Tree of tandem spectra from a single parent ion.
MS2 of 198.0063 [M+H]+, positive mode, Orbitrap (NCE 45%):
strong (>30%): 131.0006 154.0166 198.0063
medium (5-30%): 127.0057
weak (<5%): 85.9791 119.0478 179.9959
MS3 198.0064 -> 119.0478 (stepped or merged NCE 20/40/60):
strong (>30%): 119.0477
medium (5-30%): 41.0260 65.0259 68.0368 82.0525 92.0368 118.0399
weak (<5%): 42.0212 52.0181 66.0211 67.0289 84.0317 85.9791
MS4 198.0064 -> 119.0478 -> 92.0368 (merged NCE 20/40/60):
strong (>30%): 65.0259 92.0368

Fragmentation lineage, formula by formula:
C7H5ClN3O2+ -(CClO2)-> C6H5N3+ -(CHN)-> C5H4N2+
FORMULA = C7H4ClN3O2
SMILES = O=C(O)c1cnc2ncc(Cl)cn12
